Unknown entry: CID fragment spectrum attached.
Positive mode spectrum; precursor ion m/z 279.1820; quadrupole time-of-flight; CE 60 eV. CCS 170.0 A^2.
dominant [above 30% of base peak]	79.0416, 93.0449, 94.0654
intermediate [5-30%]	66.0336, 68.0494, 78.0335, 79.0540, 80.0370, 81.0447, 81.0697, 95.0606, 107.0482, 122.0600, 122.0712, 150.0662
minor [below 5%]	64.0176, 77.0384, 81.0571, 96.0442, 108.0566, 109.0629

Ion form [M+H]+; neutral M computed as 279.1820 - 1.0073 = 278.1747.
Formula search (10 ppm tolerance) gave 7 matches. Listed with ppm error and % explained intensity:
C14H22N4O2 +1.6 ppm, 100%
C11H23FN4O3 -2.5 ppm, 34%
C12H27N2O3P -4.3 ppm, 39%
C9H23ClN8 +4.7 ppm, 12%
Top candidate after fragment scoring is C14H22N4O2 at +1.6 ppm with RDBE 6.
Main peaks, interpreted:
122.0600 C7H8NO+, loss of C7H15N3O
94.0654 C6H8N+, loss of C8H15N3O2
93.0449 C5H5N2+, loss of C9H18N2O2
81.0447 C4H5N2+, loss of C10H18N2O2
80.0370 C4H4N2+, loss of C10H19N2O2
79.0540 C6H7+, loss of C8H16N4O2
79.0416 C5H5N+, loss of C9H18N3O2
Bond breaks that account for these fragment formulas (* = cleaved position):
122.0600 *C(=O)NC(C)C1(*)CCC1
94.0654 *NC(C)C1(*)CCC1
81.0447 *c1ccc(*)nn1
80.0370 *c1ccc(*)nn1
Compound: COC1(C(C)NC(=O)c2ccc(N(C)C)nn2)CCC1; Formula: C14H22N4O2
